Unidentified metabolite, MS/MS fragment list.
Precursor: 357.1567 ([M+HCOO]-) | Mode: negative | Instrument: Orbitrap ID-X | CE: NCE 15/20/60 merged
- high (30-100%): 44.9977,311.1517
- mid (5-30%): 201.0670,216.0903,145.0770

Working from [M+HCOO]-: M = 357.1567 - 44.9982 = 312.1585 Da.
How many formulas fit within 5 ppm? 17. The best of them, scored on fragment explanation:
C17H20N4O2 -0.4 ppm, 48%
C8H22FN8O2P -0.8 ppm, 43%
C9H24N6O4S +1.7 ppm, 43%
Most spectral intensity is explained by C17H20N4O2; it sits at -0.4 ppm with RDBE 10.
The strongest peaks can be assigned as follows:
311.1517 C17H19N4O2-, loss of formic acid from the adduct (CH2O2)
216.0903 C12H12N2O2-, loss of C6H9N2O2
201.0670 C11H9N2O2-, loss of C7H12N2O2
145.0770 C9H9N2-, loss of C9H12N2O4
Substructures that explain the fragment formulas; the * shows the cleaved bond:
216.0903 *Oc1c(NC(C)=O)c2cccc(C)c2n1C
Spectrum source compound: CC(=O)Nc1c(OCc2cncn2C)n(C)c2c(C)cccc12, C17H20N4O2.
